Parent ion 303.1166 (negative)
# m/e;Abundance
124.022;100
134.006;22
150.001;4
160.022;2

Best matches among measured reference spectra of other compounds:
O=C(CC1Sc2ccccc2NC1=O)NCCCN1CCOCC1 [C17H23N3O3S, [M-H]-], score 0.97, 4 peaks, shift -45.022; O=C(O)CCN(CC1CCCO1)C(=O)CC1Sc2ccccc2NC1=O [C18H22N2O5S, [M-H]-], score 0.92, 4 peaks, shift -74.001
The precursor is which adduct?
[M-H]-
Identify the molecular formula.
C16H20N2O2S
What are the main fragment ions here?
150.001 C7H4NOS-; 134.006 C7H4NS-; 124.022 C6H6NS-
Identify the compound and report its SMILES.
O=C(CC1Sc2ccccc2NC1=O)NC1CCCCC1
Instrument:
Orbitrap ID-X
Which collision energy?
NCE 60%
